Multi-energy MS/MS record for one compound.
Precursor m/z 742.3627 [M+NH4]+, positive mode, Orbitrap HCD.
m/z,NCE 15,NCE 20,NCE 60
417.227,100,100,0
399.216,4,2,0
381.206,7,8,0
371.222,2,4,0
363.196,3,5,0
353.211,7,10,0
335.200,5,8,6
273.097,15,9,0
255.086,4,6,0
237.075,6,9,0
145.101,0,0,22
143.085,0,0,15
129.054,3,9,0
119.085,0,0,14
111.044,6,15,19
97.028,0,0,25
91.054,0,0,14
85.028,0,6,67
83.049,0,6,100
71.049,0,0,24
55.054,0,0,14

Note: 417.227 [C24H33O6+] is the top peak at low CE, replaced by 83.049 [C5H7O+] once the energy is high.
1. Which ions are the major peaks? 417.227 C24H33O6+, 353.211 C23H29O3+, 273.097 C12H17O7+, 145.101 C11H13+, 143.085 C11H11+, 119.085 C9H11+, 111.044 C6H7O2+, 97.028 C5H5O2+
2. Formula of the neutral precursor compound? C36H52O15
3. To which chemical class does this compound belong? Lipids and lipid-like molecules > Steroids and steroid derivatives > Steroid lactones
4. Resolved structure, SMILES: CC1OC(OC2CCC3(C=O)C4CCC5(C)C(c6ccc(=O)oc6)CCC5(O)C4CCC3(O)C2)C(O)C(O)C1OC1OC(CO)C(O)C(O)C1O
5. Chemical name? Hellebrin
